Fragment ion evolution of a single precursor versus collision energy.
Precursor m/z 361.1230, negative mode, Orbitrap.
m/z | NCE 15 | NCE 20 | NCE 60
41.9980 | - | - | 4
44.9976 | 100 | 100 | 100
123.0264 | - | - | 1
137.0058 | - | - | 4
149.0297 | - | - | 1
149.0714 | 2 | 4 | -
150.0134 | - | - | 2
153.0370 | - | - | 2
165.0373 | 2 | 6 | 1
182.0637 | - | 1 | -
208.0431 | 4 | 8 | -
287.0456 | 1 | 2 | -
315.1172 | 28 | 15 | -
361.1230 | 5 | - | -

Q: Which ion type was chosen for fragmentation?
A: [M+HCOO]-
Q: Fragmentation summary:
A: 315.1172 C17H19N2O2S-
Q: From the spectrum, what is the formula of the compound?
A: C17H20N2O2S
Q: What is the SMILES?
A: CSc1ccc(C(O)CNC(=O)NCc2ccccc2)cc1
